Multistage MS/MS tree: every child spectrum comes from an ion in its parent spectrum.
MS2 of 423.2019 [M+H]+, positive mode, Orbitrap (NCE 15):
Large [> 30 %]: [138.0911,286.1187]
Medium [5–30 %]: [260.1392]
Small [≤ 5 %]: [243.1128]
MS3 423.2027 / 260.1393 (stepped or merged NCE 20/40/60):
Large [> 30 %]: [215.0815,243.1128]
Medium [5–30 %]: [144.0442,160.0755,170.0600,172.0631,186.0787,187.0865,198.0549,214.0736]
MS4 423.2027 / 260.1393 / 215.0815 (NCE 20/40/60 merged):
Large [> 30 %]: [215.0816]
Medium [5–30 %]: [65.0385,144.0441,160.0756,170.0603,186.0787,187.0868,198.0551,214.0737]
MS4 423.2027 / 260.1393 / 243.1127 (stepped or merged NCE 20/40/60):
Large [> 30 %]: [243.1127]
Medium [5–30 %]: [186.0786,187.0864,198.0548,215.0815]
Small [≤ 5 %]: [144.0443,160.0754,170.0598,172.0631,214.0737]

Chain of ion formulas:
C23H27N4O4+, minus C9H9NO2 gives C14H18N3O2+, minus C2H7N gives C12H11N2O2+
C23H27N4O4+, minus C9H9NO2 gives C14H18N3O2+, minus H3N gives C14H15N2O2+
Formula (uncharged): C23H26N4O4. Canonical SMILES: n1(CCNC(=O)Nc2cc(C)ccc2OC)nc(-c2ccc(OCC)cc2)ccc1=O.
